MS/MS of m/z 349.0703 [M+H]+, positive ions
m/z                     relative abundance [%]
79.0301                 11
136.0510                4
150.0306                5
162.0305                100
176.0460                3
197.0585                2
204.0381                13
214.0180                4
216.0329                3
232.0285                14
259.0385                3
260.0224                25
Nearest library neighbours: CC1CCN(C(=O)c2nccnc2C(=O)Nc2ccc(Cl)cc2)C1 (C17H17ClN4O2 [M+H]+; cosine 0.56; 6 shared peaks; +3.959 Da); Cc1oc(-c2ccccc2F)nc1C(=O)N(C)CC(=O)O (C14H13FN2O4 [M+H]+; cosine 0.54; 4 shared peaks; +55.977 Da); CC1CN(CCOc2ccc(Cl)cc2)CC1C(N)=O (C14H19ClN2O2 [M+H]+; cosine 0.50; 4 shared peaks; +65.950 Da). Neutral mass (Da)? 348.0625. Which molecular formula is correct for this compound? C15H13ClN4O4. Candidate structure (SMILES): c1(C(=O)NCCC(=O)O)nccnc1C(=O)Nc1ccc(Cl)cc1. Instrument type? Bruker timsTOF Pro 2. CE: 40 eV. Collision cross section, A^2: 181.6.
